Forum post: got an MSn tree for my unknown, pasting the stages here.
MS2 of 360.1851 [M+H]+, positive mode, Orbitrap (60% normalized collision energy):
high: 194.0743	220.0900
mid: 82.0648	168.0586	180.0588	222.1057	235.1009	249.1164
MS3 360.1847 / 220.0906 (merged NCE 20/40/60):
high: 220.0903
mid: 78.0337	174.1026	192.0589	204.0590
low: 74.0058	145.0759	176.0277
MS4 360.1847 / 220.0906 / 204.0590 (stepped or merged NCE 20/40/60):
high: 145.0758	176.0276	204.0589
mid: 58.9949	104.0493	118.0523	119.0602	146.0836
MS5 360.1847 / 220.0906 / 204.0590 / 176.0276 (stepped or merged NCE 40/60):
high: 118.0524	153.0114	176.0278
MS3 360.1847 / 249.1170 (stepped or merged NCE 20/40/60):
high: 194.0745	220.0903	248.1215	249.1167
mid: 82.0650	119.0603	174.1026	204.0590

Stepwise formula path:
C18H26N5OS+, minus C7H12N2O gives C11H14N3S+, minus CH4 gives C10H10N3S+, minus C2H4 gives C8H6N3S+
C18H26N5OS+, minus C6H9NO gives C12H17N4S+
Q: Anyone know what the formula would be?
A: C18H25N5OS
Q: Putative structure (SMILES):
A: N1(Cc2cc(C)on2)CCN(c2cc(C3CCC3)nc(SC)n2)CC1
Q: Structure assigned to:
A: 4-cyclobutyl-6-{4-[(5-methyl-1,2-oxazol-3-yl)methyl]piperazin-1-yl}-2-(methylsulfanyl)pyrimidine
